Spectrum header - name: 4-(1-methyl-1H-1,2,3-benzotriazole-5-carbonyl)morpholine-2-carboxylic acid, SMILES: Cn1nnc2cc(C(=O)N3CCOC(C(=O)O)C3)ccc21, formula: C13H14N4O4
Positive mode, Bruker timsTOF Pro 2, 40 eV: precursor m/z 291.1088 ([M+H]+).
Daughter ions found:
77.0393|4 78.0348|4 104.0502|46 105.0344|4 117.0215|13 132.0454|100 133.0587|19 134.0695|2 159.0674|9 160.0517|53 162.0671|3 189.0778|3 190.0855|3 263.1151|5
